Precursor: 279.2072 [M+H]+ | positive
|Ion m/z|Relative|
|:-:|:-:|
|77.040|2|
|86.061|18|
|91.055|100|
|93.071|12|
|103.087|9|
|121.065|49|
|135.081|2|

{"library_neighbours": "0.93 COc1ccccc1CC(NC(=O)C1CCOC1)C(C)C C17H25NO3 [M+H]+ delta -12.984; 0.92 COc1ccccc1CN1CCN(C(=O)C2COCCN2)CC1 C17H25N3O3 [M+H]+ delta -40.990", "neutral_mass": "278.1994", "candidate_formulas": "C16H26N2O2 (+1.8 ppm), C13H27FN2O3 (-2.3 ppm), C11H27ClN6 (+4.9 ppm); 7 CHNOPSFCl formulas within 10 ppm", "formula": "C16H26N2O2", "fragments": "121.065 C8H9O+, 103.087 C4H11N2O+, 93.071 C7H9+, 91.055 C7H7+, 86.061 C4H8NO+", "diagnostic_ions": "91.055 = benzyl/tropylium, 77.040 = phenyl", "smiles": "N(C)(CC)C(=O)NC(Cc1ccccc1OC)C(C)C", "instrument": "Bruker timsTOF Pro 2", "collision_energy": "40 eV", "ccs": "165.4"}
